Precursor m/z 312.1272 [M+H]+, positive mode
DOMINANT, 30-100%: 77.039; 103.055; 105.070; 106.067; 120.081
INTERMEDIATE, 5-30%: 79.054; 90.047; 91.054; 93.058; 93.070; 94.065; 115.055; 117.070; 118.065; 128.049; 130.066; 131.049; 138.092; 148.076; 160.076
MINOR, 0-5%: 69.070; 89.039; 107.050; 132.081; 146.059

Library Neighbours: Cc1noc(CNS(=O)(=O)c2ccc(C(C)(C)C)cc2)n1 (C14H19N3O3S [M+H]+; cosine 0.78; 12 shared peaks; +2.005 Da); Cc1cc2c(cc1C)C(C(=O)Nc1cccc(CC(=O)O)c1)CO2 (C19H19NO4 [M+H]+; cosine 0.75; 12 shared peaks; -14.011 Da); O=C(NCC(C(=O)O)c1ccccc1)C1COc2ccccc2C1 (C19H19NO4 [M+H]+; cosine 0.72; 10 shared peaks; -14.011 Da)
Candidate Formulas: C8H18F5N5S (-1.2 ppm), C10H16F3N5O3 (-1.9 ppm), C15H21NO4S (+2.6 ppm), C12H25NO4S2 (-8.3 ppm), C19H13N5 (+9.1 ppm); 35 CHNOPSFCl formulas within 10 ppm
Formula: C15H21NO4S
Diagnostic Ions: 91.054 = benzyl/tropylium; 77.039 = phenyl
Smiles: O=C(CS(=O)(=O)C1CCCC1)Nc1ccc(CCO)cc1
Instrument: Bruker timsTOF Pro 2
Collision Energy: 60 eV
Ccs: 177.2
